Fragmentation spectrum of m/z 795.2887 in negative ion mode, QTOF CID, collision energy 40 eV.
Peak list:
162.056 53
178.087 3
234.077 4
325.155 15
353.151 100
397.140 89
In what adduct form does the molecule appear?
[2M-H]-
Molecular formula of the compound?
C21H22N2O6
Fragment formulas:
397.140 C21H21N2O6-; 353.151 C20H21N2O4-; 325.155 C19H21N2O3-; 234.077 C12H12NO4-; 162.056 C9H8NO2-
What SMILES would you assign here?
c1c(CNC(=O)CCN2C(=O)C(C)Oc3ccccc32)ccc(OC)c1C(=O)O
Which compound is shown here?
2-methoxy-5-{[3-(2-methyl-3-oxo-3,4-dihydro-2H-1,4-benzoxazin-4-yl)propanamido]methyl}benzoic acid
